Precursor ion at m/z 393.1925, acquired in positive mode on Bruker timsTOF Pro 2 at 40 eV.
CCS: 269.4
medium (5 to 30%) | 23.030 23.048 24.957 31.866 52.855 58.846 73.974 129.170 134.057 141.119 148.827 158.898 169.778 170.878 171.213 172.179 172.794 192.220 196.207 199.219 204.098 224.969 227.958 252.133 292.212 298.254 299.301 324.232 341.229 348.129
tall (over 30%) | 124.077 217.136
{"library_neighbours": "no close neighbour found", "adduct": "[M+H]+", "neutral_mass": "392.1848", "candidate_formulas": "C22H24N4O3 (+1.0 ppm), C18H28F3N2O2P (+3.0 ppm), C11H26F2N6O7 (+5.4 ppm), C11H30ClFN8O2S (-8.4 ppm); 91 CHNOPSFCl formulas within 10 ppm", "formula": "C22H24N4O3", "rdbe": "13", "smiles": "O=C1CN(C(=O)CN2CCCC(C(=O)Nc3ccccc3)C2)c2ccccc2N1"}
